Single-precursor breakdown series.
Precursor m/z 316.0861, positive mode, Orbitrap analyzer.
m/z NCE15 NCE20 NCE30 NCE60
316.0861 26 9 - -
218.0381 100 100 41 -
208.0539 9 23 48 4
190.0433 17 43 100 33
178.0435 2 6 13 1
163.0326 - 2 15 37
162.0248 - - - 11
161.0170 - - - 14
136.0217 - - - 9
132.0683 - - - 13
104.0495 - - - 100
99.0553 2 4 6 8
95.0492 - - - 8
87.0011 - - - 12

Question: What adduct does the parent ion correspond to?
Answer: [M+H]+
Question: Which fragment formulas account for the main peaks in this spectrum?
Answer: 218.0381 C10H8N3OS+; 190.0433 C9H8N3S+; 178.0435 C8H8N3S+; 161.0170 C8H5N2S+
Question: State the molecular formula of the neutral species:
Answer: C14H13N5O2S
Question: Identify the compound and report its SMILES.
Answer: c1ccccc1-n1ncnc1SCC(=O)Nc1cc(C)on1
